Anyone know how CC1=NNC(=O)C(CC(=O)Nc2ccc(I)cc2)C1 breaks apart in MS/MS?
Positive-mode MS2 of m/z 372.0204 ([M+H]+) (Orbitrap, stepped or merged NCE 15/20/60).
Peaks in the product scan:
153.066 100 C7H9N2O2+
111.055 23 C5H7N2O+
83.060 8 C4H7N2+
125.071 8 C6H9N2O+
82.065 7 C5H8N+
56.049 2 C3H6N+
98.023 2 C4H4NO2+
